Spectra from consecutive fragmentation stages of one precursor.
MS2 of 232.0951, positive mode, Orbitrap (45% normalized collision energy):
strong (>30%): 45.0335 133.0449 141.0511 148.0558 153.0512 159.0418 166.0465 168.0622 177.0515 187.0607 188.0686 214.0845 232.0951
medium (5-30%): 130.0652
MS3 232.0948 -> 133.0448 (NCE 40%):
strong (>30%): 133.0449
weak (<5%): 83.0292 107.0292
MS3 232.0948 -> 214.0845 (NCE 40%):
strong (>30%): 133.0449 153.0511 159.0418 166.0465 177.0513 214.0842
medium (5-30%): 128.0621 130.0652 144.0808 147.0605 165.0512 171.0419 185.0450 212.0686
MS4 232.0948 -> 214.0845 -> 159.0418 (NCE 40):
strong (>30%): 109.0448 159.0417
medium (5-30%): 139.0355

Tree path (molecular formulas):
C11H13F3NO+ -(C2H7F2NO)-> C9H6F+
C11H13F3NO+ -(H2O)-> C11H11F3N+ -(C3H5N)-> C8H6F3+
{"adduct": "[M+H]+", "formula": "C11H12F3NO", "name": "Flumexadol", "smiles": "FC(F)(F)c1cccc(C2CNCCO2)c1"}
